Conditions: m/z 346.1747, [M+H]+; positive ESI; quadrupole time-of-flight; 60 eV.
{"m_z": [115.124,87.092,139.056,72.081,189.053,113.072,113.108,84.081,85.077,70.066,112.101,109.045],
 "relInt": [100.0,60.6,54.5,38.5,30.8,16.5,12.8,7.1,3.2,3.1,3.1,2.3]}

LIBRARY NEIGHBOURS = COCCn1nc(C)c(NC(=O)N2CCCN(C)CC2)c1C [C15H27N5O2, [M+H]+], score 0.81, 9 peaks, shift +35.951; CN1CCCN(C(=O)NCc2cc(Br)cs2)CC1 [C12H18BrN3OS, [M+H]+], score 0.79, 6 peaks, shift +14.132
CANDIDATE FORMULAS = C16H22F3N3O2 (+2.9 ppm), C16H25F2N3OS (-3.5 ppm), C11H23ClF3N7 (+5.4 ppm), C15H30ClF2NOS (-8.8 ppm), C16H28FN3S2 (-10.0 ppm); 47 CHNOPSFCl formulas within 10 ppm
FORMULA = C16H22F3N3O2
FRAGMENTS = 189.053 C9H8F3O+; 115.124 C6H15N2+; 113.108 C6H13N2+; 113.072 C5H9N2O+; 87.092 C4H11N2+; 85.077 C4H9N2+; 84.081 C5H10N+; 72.081 C4H10N+
GROUPS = methoxy; tertiary amine; urea; benzene ring; trifluoromethyl
SMILES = COc1ccc(C(NC(=O)N2CCCN(C)CC2)C(F)(F)F)cc1
